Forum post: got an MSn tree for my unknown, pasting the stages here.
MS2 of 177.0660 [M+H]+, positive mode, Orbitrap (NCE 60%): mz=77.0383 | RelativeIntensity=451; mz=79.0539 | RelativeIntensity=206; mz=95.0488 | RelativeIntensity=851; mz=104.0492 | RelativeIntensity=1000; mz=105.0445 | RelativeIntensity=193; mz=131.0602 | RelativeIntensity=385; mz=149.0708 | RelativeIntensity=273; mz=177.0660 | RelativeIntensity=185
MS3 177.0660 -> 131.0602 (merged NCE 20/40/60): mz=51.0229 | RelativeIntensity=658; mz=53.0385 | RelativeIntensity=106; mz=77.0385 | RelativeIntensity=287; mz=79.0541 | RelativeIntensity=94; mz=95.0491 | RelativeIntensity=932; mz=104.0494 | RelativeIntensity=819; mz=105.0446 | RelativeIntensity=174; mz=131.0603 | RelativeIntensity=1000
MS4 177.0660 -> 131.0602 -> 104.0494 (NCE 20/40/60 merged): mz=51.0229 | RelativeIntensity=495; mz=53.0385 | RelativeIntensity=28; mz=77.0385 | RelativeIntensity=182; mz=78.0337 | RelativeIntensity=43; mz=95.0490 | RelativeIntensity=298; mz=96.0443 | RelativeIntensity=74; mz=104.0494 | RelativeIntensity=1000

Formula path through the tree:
C9H9N2O2+ -(CH2O2)-> C8H7N2+ -(CHN)-> C7H6N+
FORMULA	C9H8N2O2
SMILES	Cc1ccn2cc(C(=O)O)nc2c1
